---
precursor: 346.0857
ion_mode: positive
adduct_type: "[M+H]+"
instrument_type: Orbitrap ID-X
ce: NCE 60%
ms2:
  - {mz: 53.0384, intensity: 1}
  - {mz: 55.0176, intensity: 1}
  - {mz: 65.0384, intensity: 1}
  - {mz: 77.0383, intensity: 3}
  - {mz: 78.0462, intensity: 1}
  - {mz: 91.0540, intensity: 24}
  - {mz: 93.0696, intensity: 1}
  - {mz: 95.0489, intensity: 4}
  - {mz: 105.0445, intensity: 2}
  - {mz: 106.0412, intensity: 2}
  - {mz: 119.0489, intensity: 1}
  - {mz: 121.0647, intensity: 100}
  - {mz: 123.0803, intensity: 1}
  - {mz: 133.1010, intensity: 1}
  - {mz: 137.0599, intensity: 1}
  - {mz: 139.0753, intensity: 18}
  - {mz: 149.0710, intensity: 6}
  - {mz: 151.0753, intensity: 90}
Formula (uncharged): C16H15N3O4S. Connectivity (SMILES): COc1ccc(CNc2ncnc3c(C(=O)O)csc23)c(OC)c1.
